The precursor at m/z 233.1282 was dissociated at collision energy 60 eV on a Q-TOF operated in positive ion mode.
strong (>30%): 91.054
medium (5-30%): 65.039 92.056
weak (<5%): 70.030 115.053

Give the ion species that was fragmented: [M+H-NH3]+. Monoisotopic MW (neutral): 249.1477. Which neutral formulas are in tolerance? C13H19N3O2 (-1.0 ppm), C8H20ClN7 (+2.4 ppm), C10H20FN3O3 (-5.6 ppm), C11H24NO3P (-7.7 ppm); 7 CHNOPSFCl formulas within 10 ppm. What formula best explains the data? C13H19N3O2. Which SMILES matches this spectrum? O=C(NCCCc1ccccc1)C(C)NC(N)=O.
